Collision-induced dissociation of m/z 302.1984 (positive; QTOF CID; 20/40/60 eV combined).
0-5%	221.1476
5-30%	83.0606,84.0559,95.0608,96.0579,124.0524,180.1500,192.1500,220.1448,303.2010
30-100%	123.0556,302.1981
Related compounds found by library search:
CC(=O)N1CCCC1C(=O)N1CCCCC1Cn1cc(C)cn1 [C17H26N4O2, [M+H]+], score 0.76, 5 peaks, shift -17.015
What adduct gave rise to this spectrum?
[M+H]+
Neutral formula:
C16H23N5O
What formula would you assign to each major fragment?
220.1448 C12H18N3O+; 180.1500 C10H18N3+; 123.0556 C6H7N2O+; 95.0608 C5H7N2+; 83.0606 C4H7N2+
Any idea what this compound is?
N-(5-cycloheptyl-1H-pyrazol-3-yl)-2-(2-methyl-1H-imidazol-1-yl)acetamide
Annotated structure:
Cc1nccn1CC(=O)Nc1cc(C2CCCCCC2)[nH]n1
